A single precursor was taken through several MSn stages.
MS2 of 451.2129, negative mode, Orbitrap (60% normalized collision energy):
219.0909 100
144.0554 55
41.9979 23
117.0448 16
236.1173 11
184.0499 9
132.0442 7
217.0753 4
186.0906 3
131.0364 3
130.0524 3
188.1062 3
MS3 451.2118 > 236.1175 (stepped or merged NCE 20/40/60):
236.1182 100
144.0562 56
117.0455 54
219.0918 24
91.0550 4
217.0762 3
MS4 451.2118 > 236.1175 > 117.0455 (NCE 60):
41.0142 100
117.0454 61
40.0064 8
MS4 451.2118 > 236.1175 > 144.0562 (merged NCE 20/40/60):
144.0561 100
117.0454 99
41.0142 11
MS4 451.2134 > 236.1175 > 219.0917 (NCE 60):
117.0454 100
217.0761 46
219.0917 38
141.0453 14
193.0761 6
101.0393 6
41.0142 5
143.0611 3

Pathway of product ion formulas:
C28H27N4O2- -(C13H13NO2)-> C15H14N3- -(C8H9N)-> C7H5N2-
C28H27N4O2- -(C13H13NO2)-> C15H14N3- -(C7H8)-> C8H6N3-
C28H27N4O2- -(C13H13NO2)-> C15H14N3- -(H3N)-> C15H11N2-
adduct	[M-H]-
formula	C28H28N4O2
smiles	CC(C)C(C(=O)NC(Cc1ccccc1)c1nc2ccccc2[nH]1)N1Cc2ccccc2C1=O
